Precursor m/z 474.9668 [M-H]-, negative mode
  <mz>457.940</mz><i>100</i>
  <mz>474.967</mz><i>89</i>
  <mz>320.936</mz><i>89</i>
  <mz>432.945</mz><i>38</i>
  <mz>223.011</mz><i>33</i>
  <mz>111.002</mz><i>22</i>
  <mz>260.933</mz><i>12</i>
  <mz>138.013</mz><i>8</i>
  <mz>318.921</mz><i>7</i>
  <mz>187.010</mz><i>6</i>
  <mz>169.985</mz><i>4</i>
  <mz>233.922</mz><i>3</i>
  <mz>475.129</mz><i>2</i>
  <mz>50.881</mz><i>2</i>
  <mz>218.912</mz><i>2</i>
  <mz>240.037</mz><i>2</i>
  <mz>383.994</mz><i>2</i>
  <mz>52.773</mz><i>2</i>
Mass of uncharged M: 475.9758. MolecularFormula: C14H17BrN6O2S3. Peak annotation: 457.940 C14H13BrN5O2S3-, 320.936 C9H10BrN2O2S2-, 318.921 C9H8BrN2O2S2-, 138.013 C5H4N3S-, 111.002 C4H3N2S-. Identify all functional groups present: sulfonamide, guanidine, thioether, benzene ring, thiazole, aryl bromide. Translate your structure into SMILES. NC(N)=Nc1nc(CSCCN=CNS(=O)(=O)c2ccc(Br)cc2)cs1. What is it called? Ebrotidine. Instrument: Orbitrap ID-X. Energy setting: NCE 20%.
